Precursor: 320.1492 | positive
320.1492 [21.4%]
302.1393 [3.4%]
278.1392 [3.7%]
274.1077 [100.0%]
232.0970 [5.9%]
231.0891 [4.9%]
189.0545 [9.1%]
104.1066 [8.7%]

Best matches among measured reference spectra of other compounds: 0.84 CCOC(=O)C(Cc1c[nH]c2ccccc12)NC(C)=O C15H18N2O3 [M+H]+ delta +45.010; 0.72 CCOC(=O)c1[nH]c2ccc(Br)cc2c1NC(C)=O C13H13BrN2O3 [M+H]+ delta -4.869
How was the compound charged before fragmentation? [M+H]+
Determine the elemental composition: C17H21NO5
Can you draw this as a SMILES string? CCOCCCN1C(=O)C(O)=C(C(C)=O)C1c1ccc(O)cc1
Instrument: Orbitrap ID-X
Collision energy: NCE 15
